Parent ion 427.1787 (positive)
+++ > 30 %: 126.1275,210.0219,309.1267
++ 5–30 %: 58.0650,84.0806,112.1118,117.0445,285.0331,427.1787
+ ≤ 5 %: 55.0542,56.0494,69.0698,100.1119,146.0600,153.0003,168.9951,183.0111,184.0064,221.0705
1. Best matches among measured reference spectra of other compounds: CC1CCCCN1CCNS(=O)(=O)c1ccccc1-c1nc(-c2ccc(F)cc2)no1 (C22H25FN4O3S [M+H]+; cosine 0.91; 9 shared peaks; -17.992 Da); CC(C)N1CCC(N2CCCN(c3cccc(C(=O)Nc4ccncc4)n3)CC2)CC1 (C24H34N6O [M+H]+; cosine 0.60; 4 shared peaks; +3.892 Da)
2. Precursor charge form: [M+H]+
3. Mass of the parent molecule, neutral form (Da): 426.1726
4. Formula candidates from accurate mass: C20H28F2N4S2 (-2.2 ppm), C22H26N4O3S (-2.7 ppm), C18H28F2O9 (+3.0 ppm), C12H29F3N6O3S2 (+4.6 ppm); 83 CHNOPSFCl formulas within 5 ppm
5. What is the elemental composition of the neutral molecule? C22H26N4O3S
6. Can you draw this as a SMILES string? CC1CCN(CCNS(=O)(=O)c2ccccc2-c2nc(-c3ccccc3)no2)CC1
7. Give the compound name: N-[2-(4-METHYLPIPERIDIN-1-YL)ETHYL]-2-(3-PHENYL-1,2,4-OXADIAZOL-5-YL)BENZENE-1-SULFONAMIDE
8. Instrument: Orbitrap ID-X
9. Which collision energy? 45% (normalized)
